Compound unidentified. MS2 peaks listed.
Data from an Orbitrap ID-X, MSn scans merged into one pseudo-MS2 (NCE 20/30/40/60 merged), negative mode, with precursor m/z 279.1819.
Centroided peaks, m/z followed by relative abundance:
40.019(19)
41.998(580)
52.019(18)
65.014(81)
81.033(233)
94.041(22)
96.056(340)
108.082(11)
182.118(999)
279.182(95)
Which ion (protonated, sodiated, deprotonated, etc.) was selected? [M-H]-. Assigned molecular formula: C14H24N4O2. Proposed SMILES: Cn1nccc1NC(=O)NC(C)(CO)C1CCCCC1.
